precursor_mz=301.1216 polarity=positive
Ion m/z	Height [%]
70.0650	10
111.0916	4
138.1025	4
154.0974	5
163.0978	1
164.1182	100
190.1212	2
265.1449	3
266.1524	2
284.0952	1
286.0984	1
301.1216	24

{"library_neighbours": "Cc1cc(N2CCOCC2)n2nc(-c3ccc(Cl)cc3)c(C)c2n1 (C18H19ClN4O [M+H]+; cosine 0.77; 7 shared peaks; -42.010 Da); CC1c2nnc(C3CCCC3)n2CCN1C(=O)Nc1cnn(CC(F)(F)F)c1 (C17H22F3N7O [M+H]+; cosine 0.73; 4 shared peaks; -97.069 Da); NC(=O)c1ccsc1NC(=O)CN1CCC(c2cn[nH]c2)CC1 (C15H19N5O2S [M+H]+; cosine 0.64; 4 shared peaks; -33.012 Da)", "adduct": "[M+H]+", "neutral_mass": "300.1142", "candidate_formulas": "C16H17ClN4 (+0.5 ppm), C13H26ClFS2 (-1.7 ppm), C13H17F5O2 (-1.8 ppm), C15H21ClO4 (+5.0 ppm); 20 CHNOPSFCl formulas within 5 ppm", "formula": "C16H17ClN4", "smiles": "c1(N(C)C)cc(C)nc2c(C)c(-c3ccc(Cl)cc3)nn12", "name": "2-(4-chlorophenyl)-N,N,3,5-tetramethylpyrazolo[1,5-a]pyrimidin-7-amine", "instrument": "Orbitrap ID-X", "collision_energy": "NCE 45"}
